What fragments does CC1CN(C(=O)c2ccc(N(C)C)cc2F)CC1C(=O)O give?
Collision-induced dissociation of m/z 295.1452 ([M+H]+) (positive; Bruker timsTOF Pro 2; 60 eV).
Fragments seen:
• 77.0390[31%] [C6H5+]
• 91.0548[24%]
• 95.0296[24%] [C6H4F+]
• 96.0371[17%] [C6H5F+]
• 97.0451[74%] [C6H6F+]
• 109.0452[62%] [C7H6F+]
• 110.0511[37%]
• 118.0652[18%] [C8H8N+]
• 122.0402[31%] [C7H5FN+]
• 123.0480[77%] [C7H6FN+]
• 138.0716[41%] [C8H9FN+]
• 166.0666[100%] [C9H9FNO+]
